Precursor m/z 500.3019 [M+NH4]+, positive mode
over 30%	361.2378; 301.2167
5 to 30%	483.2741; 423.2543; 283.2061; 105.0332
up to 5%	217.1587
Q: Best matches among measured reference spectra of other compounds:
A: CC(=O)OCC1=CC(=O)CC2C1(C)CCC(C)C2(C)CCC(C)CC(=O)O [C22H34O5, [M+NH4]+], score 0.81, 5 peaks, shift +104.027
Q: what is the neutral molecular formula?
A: C29H38O6
Q: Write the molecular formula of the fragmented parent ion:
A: C29H42NO6+
Q: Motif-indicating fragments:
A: 105.0332 = benzoyl
Q: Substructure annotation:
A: ester; ketone; alcohol; benzene ring
Q: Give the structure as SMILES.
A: CC(=O)OC1C(OC(=O)c2ccccc2)C2C(C)(C)CC(=O)CC2(C)C23CCC(C)(C2)C(O)CC13
Q: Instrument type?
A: Orbitrap ID-X
Q: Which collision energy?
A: 15% (normalized)
